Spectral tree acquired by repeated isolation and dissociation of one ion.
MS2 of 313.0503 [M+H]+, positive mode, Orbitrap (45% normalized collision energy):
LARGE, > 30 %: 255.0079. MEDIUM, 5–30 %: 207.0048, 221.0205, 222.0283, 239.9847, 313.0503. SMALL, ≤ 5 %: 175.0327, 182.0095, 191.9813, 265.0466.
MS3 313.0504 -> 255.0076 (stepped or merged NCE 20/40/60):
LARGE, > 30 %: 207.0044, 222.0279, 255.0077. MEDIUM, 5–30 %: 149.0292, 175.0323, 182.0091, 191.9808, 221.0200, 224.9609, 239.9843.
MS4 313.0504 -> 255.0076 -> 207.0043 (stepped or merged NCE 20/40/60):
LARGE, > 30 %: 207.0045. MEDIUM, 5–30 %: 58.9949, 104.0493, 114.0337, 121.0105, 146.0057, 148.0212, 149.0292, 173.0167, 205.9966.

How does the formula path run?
C13H17N2OS3+ -(C3H6O)-> C10H11N2S3+ -(CH4S)-> C9H7N2S2+
1. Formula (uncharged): C13H16N2OS3
2. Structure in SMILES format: c12nc(SC)nc(SC)c1c1c(s2)COC(C)(C)C1
